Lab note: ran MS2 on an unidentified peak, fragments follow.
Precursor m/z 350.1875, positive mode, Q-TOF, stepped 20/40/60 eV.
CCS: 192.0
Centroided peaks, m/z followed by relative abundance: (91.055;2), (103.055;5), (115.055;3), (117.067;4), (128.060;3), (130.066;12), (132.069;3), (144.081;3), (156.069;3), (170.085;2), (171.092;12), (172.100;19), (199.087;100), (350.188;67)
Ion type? [M+H]+. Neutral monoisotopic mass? 349.1790. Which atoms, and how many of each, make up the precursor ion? C21H24N3O2+. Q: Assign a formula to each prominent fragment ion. 199.087 C12H11N2O+, 172.100 C11H12N2+, 171.092 C11H11N2+, 156.069 C10H8N2+, 130.066 C9H8N+, 103.055 C8H7+. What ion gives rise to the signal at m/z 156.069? C10H8N2+. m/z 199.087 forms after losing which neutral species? C9H13NO. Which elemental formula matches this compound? C21H23N3O2. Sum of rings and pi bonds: 12. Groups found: amide; benzene ring; pyrrolidine; furan; pyrazole. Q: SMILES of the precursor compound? Cc1cc(C)n(-c2ccc(C(=O)N3CCCC3c3ccc(C)o3)cc2)n1.
